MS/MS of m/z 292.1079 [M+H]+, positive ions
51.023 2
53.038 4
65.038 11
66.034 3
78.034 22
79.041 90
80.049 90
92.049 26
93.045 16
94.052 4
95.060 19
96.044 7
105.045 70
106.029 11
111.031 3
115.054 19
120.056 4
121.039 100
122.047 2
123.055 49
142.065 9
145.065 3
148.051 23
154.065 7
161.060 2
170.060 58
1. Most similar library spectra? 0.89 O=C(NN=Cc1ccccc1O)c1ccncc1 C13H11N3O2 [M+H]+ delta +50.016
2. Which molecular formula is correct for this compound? C17H13N3O2
3. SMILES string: O=C(NN=Cc1c(O)ccc2ccccc12)c1ccncc1
4. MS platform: Orbitrap ID-X
5. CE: 60% (normalized)
